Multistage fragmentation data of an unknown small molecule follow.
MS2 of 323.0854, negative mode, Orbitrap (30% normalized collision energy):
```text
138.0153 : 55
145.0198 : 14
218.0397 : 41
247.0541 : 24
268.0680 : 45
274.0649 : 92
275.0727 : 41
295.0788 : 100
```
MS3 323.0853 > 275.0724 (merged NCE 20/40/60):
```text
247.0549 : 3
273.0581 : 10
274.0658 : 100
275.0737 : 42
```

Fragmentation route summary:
C16H9F2N6- -(FHN2)-> C16H8FN4-
- What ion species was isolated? [M-H]-
- Composition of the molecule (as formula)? C16H10F2N6
- Propose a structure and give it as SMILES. Fc1cc(F)cc(-c2[nH]ncc2-c2nnnn2-c2ccccc2)c1
